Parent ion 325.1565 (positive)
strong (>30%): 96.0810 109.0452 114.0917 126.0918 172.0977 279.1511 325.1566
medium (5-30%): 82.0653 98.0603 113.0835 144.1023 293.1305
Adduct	[M+H]+
Formula	C16H21FN2O4
Smiles	COCC1(C(=O)O)CCCN1CC(=O)NCc1ccc(F)cc1
Instrument	Bruker timsTOF Pro 2
Collision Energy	20/40/60 eV combined
Ccs	176.3
